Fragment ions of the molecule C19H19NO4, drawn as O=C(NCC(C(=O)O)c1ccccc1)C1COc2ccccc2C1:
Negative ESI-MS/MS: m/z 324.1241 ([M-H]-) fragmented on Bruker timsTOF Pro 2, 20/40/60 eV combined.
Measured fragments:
{131.0495, 22} C9H7O-, {133.0658, 999} C9H9O-, {146.0608, 73} C9H8NO-, {158.0619, 32} C10H8NO-, {176.0719, 602} C10H10NO2-.
